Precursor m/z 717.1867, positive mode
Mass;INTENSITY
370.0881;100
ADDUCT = [2M+Na]+
FORMULA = C15H16F3NO5
INSTRUMENT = Bruker timsTOF Pro 2
COLLISION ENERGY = 20 eV
CCS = 255.9
